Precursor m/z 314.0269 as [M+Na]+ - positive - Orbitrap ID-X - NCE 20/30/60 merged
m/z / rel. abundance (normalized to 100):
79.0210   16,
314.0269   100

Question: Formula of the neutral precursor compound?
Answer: C11H11F2NO4S
Question: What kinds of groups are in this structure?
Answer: carboxylic acid; sulfonamide; benzene ring; pyrrolidine; aryl fluoride
Question: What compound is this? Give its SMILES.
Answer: O=C(O)C1CCCN1S(=O)(=O)c1c(F)cccc1F
Question: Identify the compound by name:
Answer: (2R)-1-(2,6-difluorobenzenesulfonyl)pyrrolidine-2-carboxylic acid
